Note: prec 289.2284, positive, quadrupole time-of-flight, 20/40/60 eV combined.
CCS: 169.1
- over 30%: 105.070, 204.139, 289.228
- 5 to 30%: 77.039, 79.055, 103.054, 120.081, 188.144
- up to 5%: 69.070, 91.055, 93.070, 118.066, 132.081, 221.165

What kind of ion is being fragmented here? [M+H]+. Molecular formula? C18H28N2O. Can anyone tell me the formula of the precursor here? C18H29N2O+. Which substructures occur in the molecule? alcohol; secondary amine; tertiary amine; benzene ring; piperidine. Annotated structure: CC(NCc1ccccc1CN1CCC(O)CC1)C1CC1.
